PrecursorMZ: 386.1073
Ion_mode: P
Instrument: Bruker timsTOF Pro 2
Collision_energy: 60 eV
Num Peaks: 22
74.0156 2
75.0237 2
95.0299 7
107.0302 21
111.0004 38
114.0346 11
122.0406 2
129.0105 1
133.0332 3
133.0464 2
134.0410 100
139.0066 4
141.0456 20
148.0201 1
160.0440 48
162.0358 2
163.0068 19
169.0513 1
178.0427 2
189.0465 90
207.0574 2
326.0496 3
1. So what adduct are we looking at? [M+H]+
2. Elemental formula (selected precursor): C20H18ClFN3O2+
3. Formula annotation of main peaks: 160.0440 C9H5FN2+, 95.0299 C6H4F+
4. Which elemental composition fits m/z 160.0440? C9H5FN2+
5. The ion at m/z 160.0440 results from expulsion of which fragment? C11H13ClNO2
6. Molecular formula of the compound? C20H17ClFN3O2
7. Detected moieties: amide, benzene ring, aryl fluoride, aryl chloride
8. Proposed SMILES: CC(C)N(C(=O)c1nn(-c2cccc(F)c2)ccc1=O)c1ccc(Cl)cc1
